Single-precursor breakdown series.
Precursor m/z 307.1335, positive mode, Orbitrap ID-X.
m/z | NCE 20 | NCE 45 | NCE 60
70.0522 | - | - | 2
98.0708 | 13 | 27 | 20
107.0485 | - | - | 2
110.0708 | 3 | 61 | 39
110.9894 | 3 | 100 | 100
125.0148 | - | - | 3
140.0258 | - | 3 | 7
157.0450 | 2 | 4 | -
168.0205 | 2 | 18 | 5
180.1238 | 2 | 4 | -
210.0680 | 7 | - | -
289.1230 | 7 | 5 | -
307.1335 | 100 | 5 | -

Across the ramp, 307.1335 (C13H19N6OS+) is the base peak at the low end and 110.9894 (C5H3OS+) at the high end.
ADDUCT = [M+H]+
FRAGMENTS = 110.9894 C5H3OS+
FORMULA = C13H18N6OS
SMILES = CN(C)c1nc(CNC(=O)c2ccsc2)nc(N(C)C)n1
